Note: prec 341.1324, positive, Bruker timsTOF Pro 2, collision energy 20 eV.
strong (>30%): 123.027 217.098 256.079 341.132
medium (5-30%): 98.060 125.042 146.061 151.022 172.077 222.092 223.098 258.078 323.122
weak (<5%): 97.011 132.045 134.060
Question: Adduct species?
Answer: [M+H]+
Question: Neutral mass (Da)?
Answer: 340.1245
Question: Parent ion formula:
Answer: C19H21N2O2S+
Question: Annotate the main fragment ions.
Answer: 256.079 C15H14NOS+, 217.098 C12H13N2O2+, 172.077 C11H10NO+, 125.042 C7H9S+, 123.027 C7H7S+
Question: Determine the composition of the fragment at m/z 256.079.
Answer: C15H14NOS+
Question: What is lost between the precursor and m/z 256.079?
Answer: C4H7NO
Question: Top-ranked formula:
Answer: C19H20N2O2S
Question: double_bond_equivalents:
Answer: 11
Question: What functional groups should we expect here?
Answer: amide; lactam; benzene ring; thiophene
Question: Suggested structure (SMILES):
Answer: C1CC1c1ccsc1C(=O)Nc1cccc(CN2CCCC2=O)c1
